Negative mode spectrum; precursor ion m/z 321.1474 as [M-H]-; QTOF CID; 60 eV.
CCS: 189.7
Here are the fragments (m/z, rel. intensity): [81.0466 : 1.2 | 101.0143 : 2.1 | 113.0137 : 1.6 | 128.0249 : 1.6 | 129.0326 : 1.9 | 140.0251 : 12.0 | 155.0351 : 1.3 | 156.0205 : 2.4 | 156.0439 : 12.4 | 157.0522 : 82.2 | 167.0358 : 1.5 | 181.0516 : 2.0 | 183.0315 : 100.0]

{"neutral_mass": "322.1542", "precursor_ion": "C17H17N6O-", "fragments": "183.0315 C9H3N4O-; 157.0522 C8H5N4-; 140.0251 C8H2N3-", "formula": "C17H18N6O", "rdbe": "12", "groups": "amide, nitrile, benzene ring, imidazole, pyrazole", "smiles": "CCC(C)n1nc(C(=O)Nc2nc3cc(C#N)ccc3[nH]2)cc1C", "name": "1-(butan-2-yl)-N-(5-cyano-1H-1,3-benzodiazol-2-yl)-5-methyl-1H-pyrazole-3-carboxamide"}
